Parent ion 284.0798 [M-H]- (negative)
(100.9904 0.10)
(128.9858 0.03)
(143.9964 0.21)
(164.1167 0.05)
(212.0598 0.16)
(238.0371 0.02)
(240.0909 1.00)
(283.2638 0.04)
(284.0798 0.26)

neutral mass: 285.0880
formula: C12H16ClN3O3
fragments: 240.0909 C11H15ClN3O-, 212.0598 C9H11ClN3O-, 143.9964 C4H3ClN3O-, 128.9858 C4H2ClN2O-, 100.9904 C3H2ClN2-
neutral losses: CO2 (carbon dioxide) to 240.0909
smiles: CCOc1nc(N2CCCC(C(=O)O)C2)ncc1Cl
name: 1-(5-chloro-4-ethoxypyrimidin-2-yl)piperidine-3-carboxylic acid
instrument: Bruker timsTOF Pro 2
collision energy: 20/40/60 eV combined
ccs: 178.3
